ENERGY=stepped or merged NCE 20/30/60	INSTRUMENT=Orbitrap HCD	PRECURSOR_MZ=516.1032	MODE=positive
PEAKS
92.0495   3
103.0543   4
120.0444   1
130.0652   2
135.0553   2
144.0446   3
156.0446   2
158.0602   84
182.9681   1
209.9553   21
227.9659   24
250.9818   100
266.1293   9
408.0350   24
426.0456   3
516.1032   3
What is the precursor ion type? [M+H]+
Deduce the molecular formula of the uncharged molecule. C26H22BrN5O2
Which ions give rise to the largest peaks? 408.0350 C20H15BrN3O2+; 266.1293 C16H16N3O+; 250.9818 C10H8BrN2O+; 158.0602 C10H8NO+
Number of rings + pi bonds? 18
Substructure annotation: amide; aniline nitrogen; benzene ring; pyridine; pyrimidine; aryl bromide; alkyne
Enter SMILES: C#CCN(Cc1cc2c(=O)nc(C)[nH]c2cc1Br)c1ccc(C(=O)NCc2cccnc2)cc1
